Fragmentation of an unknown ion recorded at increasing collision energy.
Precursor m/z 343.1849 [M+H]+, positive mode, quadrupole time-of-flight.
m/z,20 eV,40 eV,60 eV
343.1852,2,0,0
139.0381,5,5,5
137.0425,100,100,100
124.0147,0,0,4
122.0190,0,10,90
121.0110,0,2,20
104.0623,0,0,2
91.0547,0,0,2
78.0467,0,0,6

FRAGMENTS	137.0425 C8H9S+; 122.0190 C7H6S+; 121.0110 C7H5S+
FORMULA	C20H26N2OS
NAME	2-[methyl({[4-(methylsulfanyl)phenyl]methyl})amino]-N-[(4-methylphenyl)methyl]propanamide
SMILES	CSc1ccc(CN(C)C(C)C(=O)NCc2ccc(C)cc2)cc1
